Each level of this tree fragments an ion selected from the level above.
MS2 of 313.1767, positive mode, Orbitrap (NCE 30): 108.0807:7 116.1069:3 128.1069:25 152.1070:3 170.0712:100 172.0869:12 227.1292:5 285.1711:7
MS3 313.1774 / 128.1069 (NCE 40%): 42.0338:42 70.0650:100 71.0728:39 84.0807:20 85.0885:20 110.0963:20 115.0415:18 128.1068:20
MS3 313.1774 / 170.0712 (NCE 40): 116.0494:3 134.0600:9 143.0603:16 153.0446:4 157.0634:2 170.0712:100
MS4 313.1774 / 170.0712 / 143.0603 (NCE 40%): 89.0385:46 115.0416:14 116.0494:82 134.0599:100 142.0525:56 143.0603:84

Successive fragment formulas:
C16H21N6O+, minus C9H7N5 gives C7H14NO+
Question: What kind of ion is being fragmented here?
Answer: [M+H]+
Question: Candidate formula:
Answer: C16H20N6O
Question: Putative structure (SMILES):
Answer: CC1CN(Cc2cn(-c3ccc4nc[nH]c4c3)nn2)CC(C)O1
